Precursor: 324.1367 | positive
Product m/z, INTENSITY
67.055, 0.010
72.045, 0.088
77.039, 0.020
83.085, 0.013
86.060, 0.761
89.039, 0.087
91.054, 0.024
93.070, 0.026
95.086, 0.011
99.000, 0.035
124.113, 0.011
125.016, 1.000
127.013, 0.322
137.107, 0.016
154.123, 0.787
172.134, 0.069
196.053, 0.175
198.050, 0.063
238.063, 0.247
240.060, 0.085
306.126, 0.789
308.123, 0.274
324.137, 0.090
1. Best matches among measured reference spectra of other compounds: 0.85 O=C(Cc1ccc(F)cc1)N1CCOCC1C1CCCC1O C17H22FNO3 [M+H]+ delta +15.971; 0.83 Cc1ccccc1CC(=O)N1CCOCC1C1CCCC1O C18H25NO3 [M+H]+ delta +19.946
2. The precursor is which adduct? [M+H]+
3. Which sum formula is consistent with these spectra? C17H22ClNO3
4. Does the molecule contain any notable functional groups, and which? amide; alcohol; benzene ring; morpholine; aryl chloride
5. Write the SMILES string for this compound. O=C(Cc1cccc(Cl)c1)N1CCOCC1C1CCCC1O
6. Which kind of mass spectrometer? Bruker timsTOF Pro 2
7. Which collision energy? stepped 20/40/60 eV
8. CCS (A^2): 175.0
